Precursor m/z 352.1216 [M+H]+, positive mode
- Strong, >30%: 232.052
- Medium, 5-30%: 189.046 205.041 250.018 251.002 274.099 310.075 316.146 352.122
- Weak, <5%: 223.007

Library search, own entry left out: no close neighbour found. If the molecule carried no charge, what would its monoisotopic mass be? 351.1150. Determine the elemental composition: C17H19ClFN3O2. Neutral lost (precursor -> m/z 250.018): C6H14O. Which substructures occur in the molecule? amide; benzene ring; pyrimidine; aryl fluoride; aryl chloride. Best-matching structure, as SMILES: CC(C)N(C(=O)c1cc(F)ccc1Oc1cncnc1Cl)C(C)C. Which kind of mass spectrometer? Orbitrap ID-X. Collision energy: NCE 30%.
